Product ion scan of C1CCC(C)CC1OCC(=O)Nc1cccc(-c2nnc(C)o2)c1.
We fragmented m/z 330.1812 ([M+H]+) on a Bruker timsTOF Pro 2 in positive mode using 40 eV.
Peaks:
large, over 30%:
176.0824 [C9H10N3O+]; 178.0504; 188.0822 [C10H10N3O+]; 234.0879 [C11H12N3O3+]
medium, 5 to 30%:
97.1015 [C7H13+]; 132.0454 [C8H6NO+]; 133.0766 [C8H9N2+]; 134.0723 [C7H8N3+]; 145.0764; 146.0737 [C8H8N3+]; 150.0554 [C8H8NO2+]; 160.0399 [C9H6NO2+]; 173.0713; 177.0815; 186.0667 [C10H8N3O+]; 191.0815
Ion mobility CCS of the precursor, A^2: 192.6
